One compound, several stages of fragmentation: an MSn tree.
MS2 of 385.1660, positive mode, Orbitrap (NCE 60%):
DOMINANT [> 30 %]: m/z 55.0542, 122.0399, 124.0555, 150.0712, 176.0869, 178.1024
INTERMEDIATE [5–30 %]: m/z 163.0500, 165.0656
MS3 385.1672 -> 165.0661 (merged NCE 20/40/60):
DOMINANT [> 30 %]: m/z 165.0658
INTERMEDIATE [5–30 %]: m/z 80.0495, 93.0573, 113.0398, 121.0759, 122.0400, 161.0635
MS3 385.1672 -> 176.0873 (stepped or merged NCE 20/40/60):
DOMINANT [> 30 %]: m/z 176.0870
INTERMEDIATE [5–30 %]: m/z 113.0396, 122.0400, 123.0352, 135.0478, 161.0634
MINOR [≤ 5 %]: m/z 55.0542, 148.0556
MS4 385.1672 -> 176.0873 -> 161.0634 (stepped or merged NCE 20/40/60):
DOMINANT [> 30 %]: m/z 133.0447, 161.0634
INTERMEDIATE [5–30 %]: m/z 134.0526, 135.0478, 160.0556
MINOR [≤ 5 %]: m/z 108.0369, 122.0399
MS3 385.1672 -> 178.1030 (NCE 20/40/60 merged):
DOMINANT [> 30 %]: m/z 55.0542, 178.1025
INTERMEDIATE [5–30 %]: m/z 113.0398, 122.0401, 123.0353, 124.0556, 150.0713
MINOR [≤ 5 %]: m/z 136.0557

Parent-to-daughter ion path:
C20H22FN4O3+ -(C12H13FN2O)-> C8H9N2O2+
C20H22FN4O3+ -(C9H11N3O3)-> C11H11FN+ -(CH3)-> C10H8FN+
C20H22FN4O3+ -(C9H9N3O3)-> C11H13FN+
{"adduct": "[M+H]+", "formula": "C20H21FN4O3", "smiles": "Cn1c(=O)oc2cc(NC(=O)NCC3CCN(c4ccc(F)cc4)C3)ccc21", "name": "1-{[1-(4-fluorophenyl)pyrrolidin-3-yl]methyl}-3-(3-methyl-2-oxo-2,3-dihydro-1,3-benzoxazol-6-yl)urea"}
